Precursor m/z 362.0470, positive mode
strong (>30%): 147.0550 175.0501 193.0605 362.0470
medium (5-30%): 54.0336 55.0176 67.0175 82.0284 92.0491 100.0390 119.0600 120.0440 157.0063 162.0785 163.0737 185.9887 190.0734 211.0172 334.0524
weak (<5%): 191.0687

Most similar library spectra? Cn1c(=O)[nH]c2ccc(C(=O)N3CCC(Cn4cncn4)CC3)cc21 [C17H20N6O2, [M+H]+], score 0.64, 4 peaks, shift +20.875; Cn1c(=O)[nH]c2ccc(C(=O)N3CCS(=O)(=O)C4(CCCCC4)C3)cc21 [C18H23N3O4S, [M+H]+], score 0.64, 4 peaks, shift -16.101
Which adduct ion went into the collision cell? [M+H]+
Candidate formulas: C13H5F6N5O (-0.3 ppm), C13H8FN7O3S (+1.1 ppm), C12H15N3O6S2 (-1.4 ppm), C10H6F3N7O5 (+4.1 ppm); 66 CHNOPSFCl formulas within 5 ppm
Candidate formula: C12H15N3O6S2
Annotate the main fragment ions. 211.0172 C8H7N2O3S+, 175.0501 C9H7N2O2+, 157.0063 C5H5N2O2S+, 147.0550 C8H7N2O+, 119.0600 C7H7N2+, 82.0284 C4H4NO+, 67.0175 C4H3O+, 55.0176 C3H3O+
What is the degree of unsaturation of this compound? 7
Structure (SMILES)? CS(=O)(=O)CCNS(=O)(=O)c1ccc(N2C(=O)CCC2=O)nc1
MS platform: Orbitrap ID-X
Which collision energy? stepped or merged NCE 20/45/60
